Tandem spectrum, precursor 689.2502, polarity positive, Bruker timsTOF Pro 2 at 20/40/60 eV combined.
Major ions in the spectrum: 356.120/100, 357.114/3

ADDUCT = [2M+Na]+
FORMULA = C14H18F3N3O3
PRECURSOR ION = C28H36F6N6NaO6+
RDBE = 6
